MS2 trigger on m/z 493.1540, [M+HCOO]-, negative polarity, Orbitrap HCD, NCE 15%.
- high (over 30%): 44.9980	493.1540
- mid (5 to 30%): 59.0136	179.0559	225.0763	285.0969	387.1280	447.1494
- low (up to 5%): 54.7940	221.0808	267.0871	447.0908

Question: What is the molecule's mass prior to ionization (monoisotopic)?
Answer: 448.1581
Question: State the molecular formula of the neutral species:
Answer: C19H28O12
Question: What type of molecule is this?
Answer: Terpene glycosides
Question: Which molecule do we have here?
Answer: 8-O-Acetyl shanzhiside methyl ester
Question: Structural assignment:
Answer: COC(=O)C1=COC(OC2OC(CO)C(O)C(O)C2O)C2C1C(O)CC2(C)OC(C)=O
Question: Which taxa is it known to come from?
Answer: Barleria lupulina, Barleria prionitis, among others
